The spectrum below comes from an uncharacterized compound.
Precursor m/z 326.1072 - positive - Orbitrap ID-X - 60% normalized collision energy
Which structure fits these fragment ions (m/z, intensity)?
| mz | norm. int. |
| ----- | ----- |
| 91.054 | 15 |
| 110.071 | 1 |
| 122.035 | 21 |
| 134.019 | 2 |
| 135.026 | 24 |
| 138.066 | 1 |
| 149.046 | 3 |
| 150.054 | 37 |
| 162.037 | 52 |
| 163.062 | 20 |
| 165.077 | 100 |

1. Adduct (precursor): [M+H]+
2. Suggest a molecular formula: C16H15N5OS
3. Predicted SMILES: CN(C)c1ncc(NC(=O)c2nc(-c3ccccc3)cs2)cn1
